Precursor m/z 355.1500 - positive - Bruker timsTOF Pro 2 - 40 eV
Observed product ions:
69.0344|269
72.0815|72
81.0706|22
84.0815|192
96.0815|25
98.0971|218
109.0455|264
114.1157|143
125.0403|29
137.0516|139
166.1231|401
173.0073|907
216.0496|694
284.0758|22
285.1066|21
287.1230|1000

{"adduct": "[M+H]+", "formula": "C17H23FN2O3S", "smiles": "C1(C(=O)N2CCN(S(=O)(=O)c3c(C)cccc3F)C(C)(C)C2)CC1", "name": "4-cyclopropanecarbonyl-1-(2-fluoro-6-methylbenzenesulfonyl)-2,2-dimethylpiperazine"}
